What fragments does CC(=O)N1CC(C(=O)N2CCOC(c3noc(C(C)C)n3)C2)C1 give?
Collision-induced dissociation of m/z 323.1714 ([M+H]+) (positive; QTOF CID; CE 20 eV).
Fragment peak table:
above 30% of base peak: 323.1721 282.1452 210.1247
5-30%: 253.1312 252.1355 198.1244 194.0930 182.0929
below 5%: 264.1368 154.0613 128.0823 86.0600
